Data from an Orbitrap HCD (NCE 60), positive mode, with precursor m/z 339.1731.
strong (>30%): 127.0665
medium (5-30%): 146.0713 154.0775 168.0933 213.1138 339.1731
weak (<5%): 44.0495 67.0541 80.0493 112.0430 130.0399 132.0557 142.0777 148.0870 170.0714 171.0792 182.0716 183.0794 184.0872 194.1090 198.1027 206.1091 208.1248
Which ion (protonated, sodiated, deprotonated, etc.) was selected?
[M+H]+
Precursor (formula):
C18H20FN6+
What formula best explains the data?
C18H19FN6
Putative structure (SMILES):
N1(c2ncnc(CC)c2F)CC2CN(c3ccc(C#N)nc3)CC2C1
